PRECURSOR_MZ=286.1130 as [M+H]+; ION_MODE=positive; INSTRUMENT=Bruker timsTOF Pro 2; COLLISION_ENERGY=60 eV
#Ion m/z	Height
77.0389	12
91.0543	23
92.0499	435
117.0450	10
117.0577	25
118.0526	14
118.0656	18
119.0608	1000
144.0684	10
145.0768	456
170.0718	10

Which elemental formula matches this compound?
C14H15N5S
Substructures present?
aniline nitrogen, thioether, pyridine, imidazole, pyrimidine
Compound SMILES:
Cc1cc(N)nc(SCc2cn3cccc(C)c3n2)n1
